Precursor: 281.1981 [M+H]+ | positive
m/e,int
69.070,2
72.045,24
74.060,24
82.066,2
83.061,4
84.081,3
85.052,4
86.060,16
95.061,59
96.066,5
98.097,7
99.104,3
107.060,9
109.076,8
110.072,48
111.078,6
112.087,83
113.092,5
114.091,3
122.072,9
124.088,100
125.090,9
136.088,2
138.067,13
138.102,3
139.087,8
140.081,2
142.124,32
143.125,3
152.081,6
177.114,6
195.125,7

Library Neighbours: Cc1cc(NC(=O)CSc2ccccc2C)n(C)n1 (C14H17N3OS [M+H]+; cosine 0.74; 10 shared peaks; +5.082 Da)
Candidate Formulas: C12H29N2O3P (-2.7 ppm), C14H24N4O2 (+3.2 ppm), C13H29ClN2O2 (-3.3 ppm), C9H22F2N8 (-9.7 ppm); 8 CHNOPSFCl formulas within 10 ppm
Formula: C14H24N4O2
Fragments: 124.088 C6H10N3+, 112.087 C5H10N3+, 95.061 C5H7N2+
Smiles: CCC1(C)COCCN1CC(=O)Nc1c(C)n[nH]c1C
Instrument: Bruker timsTOF Pro 2
Collision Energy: 40 eV
Ccs: 166.8
